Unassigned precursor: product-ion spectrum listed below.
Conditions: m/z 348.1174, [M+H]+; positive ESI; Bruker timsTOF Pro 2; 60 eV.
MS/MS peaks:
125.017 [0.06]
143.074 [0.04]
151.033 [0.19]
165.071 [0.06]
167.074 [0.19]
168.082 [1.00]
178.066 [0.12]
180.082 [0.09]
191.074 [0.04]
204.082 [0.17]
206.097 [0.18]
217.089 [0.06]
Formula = C20H17N3OS
Smiles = Cc1csc2nc(CNc3ccccc3-c3ccccc3)cc(=O)n12
